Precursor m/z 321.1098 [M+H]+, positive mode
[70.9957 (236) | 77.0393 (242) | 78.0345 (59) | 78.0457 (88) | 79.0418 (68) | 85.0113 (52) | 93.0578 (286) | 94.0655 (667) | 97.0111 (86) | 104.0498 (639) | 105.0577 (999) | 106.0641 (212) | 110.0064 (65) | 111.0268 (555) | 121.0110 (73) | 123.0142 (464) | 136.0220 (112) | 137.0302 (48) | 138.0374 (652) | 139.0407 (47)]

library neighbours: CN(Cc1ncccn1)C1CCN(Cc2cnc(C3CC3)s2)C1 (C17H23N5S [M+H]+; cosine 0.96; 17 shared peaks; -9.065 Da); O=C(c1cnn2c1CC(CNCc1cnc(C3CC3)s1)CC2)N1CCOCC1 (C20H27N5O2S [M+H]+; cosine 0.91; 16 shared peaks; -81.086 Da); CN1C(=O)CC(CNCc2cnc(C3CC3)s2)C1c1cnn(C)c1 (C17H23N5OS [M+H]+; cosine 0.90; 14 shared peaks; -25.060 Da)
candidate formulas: C8H14ClFN10O (+0.2 ppm), C16H20N2OS2 (+2.6 ppm), C21H14F2O (+3.9 ppm), C10H17ClN6O4 (+7.9 ppm), C9H21FN2O7S (-8.8 ppm); 70 CHNOPSFCl formulas within 10 ppm
formula: C16H20N2OS2
smiles: OCC1CN(Cc2cnc(C3CC3)s2)CC1c1ccsc1
instrument: Bruker timsTOF Pro 2
collision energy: 60 eV
ccs: 178.7
